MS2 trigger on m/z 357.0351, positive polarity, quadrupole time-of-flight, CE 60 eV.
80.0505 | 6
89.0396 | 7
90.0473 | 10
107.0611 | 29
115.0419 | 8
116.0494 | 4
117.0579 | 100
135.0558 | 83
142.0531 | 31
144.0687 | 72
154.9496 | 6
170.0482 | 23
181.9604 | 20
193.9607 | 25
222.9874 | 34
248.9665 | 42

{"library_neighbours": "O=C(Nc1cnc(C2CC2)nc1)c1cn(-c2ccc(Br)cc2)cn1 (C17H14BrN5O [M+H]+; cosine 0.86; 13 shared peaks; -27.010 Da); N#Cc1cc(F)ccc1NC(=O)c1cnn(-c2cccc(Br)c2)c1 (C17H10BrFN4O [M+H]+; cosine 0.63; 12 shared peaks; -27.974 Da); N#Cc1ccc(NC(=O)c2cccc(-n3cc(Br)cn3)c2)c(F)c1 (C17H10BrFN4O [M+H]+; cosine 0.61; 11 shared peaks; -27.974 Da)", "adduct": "[M+H]+", "neutral_mass": "356.0273", "formula": "C16H13BrN4O", "precursor_ion": "C16H14BrN4O+", "smiles": "C(=O)(Nc1cnccc1C)c1cn(-c2ccc(Br)cc2)cn1"}
